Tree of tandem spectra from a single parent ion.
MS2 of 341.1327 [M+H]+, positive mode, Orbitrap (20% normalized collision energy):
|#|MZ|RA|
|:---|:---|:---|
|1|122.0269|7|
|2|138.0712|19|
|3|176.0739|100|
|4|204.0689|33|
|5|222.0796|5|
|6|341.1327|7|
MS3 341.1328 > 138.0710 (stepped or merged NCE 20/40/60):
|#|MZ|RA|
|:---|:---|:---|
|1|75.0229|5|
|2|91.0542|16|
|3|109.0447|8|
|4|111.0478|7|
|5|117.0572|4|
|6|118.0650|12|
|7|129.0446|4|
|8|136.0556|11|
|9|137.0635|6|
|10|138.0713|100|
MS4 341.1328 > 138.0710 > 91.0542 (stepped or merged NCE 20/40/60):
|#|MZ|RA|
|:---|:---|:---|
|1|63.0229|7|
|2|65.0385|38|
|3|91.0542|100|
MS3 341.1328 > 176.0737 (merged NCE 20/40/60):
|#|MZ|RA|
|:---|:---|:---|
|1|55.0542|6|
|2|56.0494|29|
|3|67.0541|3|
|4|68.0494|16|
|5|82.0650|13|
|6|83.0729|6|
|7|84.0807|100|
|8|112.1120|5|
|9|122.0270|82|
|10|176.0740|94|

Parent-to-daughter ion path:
C16H22FN2O3S+ -(C8H13NO3S)-> C8H9FN+ -(CH2FN)-> C7H7+
C16H22FN2O3S+ -(C9H8FNO)-> C7H14NO2S+
Formula	C16H21FN2O3S
Smiles	CCS(=O)(=O)N1CCC(C(=O)N2CCc3cc(F)ccc32)CC1
